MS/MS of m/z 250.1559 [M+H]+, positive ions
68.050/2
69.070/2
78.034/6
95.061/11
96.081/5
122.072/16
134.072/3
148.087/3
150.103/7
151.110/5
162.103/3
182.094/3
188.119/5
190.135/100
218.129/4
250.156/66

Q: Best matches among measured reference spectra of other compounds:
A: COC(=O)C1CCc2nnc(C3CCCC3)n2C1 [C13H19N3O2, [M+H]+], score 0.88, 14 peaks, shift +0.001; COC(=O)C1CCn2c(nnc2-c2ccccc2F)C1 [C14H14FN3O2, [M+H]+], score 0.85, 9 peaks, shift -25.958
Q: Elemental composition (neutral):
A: C13H19N3O2
Q: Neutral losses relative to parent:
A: CH4O (methanol) to 218.129
Q: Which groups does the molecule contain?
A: ester; methoxy
Q: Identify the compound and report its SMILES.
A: C(=O)(OC)C1CCn2c(nnc2C2CCCC2)C1
Q: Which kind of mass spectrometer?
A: Bruker timsTOF Pro 2
Q: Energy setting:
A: 40 eV
Q: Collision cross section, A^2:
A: 155.8
